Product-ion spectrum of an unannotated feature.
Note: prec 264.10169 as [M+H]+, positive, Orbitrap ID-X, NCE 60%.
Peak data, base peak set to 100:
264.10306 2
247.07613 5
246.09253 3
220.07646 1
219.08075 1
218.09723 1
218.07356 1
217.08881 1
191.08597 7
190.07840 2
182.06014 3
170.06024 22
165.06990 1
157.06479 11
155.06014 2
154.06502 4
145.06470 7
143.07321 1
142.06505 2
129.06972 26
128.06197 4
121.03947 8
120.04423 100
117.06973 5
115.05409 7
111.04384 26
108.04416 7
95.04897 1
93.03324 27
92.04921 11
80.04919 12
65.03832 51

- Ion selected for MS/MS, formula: C17H14NO2+
- Annotate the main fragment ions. 120.04423 C7H6NO+; 93.03324 C6H5O+; 65.03832 C5H5+
- Elemental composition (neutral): C17H13NO2
- How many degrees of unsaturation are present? 12
- Please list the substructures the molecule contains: phenol; benzene ring
- 2D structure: c1cccc(O)c1N=Cc1c(O)ccc2ccccc12
- Assigned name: HAMNO
